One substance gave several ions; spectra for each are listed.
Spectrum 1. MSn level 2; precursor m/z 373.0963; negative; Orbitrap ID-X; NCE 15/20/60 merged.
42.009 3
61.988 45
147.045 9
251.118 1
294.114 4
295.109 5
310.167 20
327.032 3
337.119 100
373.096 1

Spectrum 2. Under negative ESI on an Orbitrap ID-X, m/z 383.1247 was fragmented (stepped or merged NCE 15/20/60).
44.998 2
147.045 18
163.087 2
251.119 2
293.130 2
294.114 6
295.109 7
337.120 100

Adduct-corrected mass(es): 338.1269 from 373.0963 as [M+Cl]-, 338.1265 from 383.1247 as [M+HCOO]-.
1. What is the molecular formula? C19H18N2O4
2. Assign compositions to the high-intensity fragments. from the [M+HCOO]- precursor, 337.120 C19H17N2O4-; 295.109 C17H15N2O3-; 294.114 C18H16NO3-; 147.045 C9H7O2-
3. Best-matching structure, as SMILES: CCC(=O)Nc1ccc(NC(=O)CC2OC(=O)c3ccccc32)cc1
